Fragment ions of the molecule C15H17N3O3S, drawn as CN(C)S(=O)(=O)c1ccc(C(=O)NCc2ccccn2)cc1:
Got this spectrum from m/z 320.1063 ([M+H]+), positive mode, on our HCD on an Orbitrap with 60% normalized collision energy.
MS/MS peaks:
m/z 42.0336 = 3 [C2H4N+], 65.0382 = 7, 92.0160 = 16 [C2H6NOS+], 92.0490 = 12 [C6H6N+], 110.0596 = 34, 120.0803 = 9, 148.0752 = 100, 212.0375 = 10 [C9H10NO3S+]
